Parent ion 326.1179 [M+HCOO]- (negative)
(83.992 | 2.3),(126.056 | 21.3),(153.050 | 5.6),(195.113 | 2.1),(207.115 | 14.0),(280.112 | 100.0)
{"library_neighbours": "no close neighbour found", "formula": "C13H19N3O2S", "smiles": "C(O)C1(CNC(=O)NC(c2nccs2)C2CC2)CC1", "instrument": "Bruker timsTOF Pro 2", "collision_energy": "20 eV", "ccs": "176.4"}
